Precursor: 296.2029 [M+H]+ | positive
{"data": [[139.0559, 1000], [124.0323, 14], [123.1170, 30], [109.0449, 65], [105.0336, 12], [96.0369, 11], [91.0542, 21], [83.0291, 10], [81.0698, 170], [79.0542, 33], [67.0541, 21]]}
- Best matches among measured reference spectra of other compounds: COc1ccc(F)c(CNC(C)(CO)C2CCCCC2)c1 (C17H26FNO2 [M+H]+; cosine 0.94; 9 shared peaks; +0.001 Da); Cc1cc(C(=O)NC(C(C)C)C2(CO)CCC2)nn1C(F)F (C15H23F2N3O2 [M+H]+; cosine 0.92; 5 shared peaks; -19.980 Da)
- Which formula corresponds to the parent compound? C17H26FNO2
- Which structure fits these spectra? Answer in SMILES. CC(CO)(NCc1cccc(OC)c1F)C1CCCCC1
- What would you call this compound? 2-cyclohexyl-2-{[(2-fluoro-3-methoxyphenyl)methyl]amino}propan-1-ol
- Instrument: Bruker timsTOF Pro 2
- Energy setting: 40 eV
- CCS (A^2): 171.8
